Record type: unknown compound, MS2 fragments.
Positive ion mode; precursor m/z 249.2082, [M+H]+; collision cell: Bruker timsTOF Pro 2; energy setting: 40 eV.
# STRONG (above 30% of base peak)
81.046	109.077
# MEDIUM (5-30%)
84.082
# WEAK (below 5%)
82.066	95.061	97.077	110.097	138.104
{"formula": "C14H24N4", "smiles": "CCn1nccc1CN(CC1CCCN1)C1CC1"}
